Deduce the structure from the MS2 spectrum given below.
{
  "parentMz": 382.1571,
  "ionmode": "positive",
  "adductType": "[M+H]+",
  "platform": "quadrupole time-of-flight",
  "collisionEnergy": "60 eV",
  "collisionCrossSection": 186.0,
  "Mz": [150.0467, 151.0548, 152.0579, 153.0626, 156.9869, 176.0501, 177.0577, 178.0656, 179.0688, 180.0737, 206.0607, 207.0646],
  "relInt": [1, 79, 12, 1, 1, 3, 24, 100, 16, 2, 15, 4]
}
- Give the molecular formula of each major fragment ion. 206.0607 C14H8NO+, 178.0656 C13H8N+, 177.0577 C13H7N+, 151.0548 C12H7+
- Which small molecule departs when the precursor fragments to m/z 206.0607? C10H12N2O
- Composition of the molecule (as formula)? C24H19N3O2
- Unsaturation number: 17
- What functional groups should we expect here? amide, lactam, nitrile, benzene ring
- SMILES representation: c1cccc(C#N)c1-c1ccccc1C(=O)Nc1ccc(N2CCCC2=O)cc1
